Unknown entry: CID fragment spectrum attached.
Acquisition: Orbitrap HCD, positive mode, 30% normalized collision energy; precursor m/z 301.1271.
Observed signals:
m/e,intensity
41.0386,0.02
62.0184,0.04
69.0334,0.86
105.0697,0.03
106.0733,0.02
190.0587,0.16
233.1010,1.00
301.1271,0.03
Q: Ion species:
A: [M+H]+
Q: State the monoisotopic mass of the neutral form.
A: 300.1198
Q: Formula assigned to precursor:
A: C13H16F3N4O+
Q: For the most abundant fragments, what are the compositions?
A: 233.1010 C9H12F3N4+, 190.0587 C7H7F3N3+, 69.0334 C4H5O+
Q: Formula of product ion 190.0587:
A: C7H7F3N3+
Q: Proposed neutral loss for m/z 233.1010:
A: C4H4O
Q: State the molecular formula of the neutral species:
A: C13H15F3N4O
Q: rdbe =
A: 7
Q: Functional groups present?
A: amide; aniline nitrogen; piperazine; pyrimidine; trifluoromethyl
Q: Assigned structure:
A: O=C(C1CC1)N1CCN(c2nccc(C(F)(F)F)n2)CC1
